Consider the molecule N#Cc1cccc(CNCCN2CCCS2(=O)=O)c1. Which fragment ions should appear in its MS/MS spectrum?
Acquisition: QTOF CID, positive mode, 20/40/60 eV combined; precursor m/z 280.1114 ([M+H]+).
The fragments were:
Strong (> 30 %) | 116.0498 159.0923 280.1121
Medium (5–30 %) | 89.0387 148.0432
Weak (≤ 5 %) | 84.0808 130.0656
CCS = 167.0
